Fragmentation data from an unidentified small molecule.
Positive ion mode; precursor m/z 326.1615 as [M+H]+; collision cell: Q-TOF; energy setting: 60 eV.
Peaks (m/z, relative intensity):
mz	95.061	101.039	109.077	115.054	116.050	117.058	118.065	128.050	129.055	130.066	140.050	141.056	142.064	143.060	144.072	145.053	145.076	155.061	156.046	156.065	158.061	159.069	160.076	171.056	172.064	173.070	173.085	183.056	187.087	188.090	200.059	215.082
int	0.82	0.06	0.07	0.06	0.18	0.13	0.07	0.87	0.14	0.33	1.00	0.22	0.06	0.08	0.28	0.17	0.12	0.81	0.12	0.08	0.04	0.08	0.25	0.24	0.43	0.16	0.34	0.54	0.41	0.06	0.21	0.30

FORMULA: C17H19N5O2
SMILES: c1(OC)cc(CNC(=O)NCc2cnn(C)c2)c2ccccc2n1
